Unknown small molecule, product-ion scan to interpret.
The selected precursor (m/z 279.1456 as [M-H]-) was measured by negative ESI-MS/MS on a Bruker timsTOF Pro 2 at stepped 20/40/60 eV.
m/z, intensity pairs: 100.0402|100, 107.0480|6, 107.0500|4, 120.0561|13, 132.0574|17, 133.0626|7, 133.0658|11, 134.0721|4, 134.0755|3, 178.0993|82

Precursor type [M-H]-; M(neutral) = 279.1456 + 1.0073 = 280.1529 Da.
Accurate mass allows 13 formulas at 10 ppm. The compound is C13H20N4O3 (-2.4 ppm, 6 rings plus double bonds).
My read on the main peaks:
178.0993 C9H12N3O-, loss of C4H7NO2
132.0574 C7H6N3-, loss of C6H13NO3
120.0561 C6H6N3-, loss of C7H13NO3
100.0402 C4H6NO2-, loss of C9H13N3O
Formula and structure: C13H20N4O3; CC(O)CNC(=O)Nc1ccc(N2CCOCC2)nc1
